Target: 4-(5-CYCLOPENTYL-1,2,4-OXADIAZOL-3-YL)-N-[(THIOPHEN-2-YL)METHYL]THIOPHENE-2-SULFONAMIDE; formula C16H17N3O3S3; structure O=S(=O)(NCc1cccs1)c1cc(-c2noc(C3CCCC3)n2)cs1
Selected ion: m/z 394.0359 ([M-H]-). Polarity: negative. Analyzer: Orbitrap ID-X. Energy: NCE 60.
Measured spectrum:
strong (>30%): 64.9697 [HO2S-] 137.0713 [C7H9N2O-] 123.0016 [C5H3N2S-]
medium (5-30%): 135.9967 82.9955 [C4H3S-] 219.0588 [C11H11N2OS-] 63.9618 [O2S-] 121.9937 [C5H2N2S-] 94.9828
weak (<5%): 138.9967 56.9800
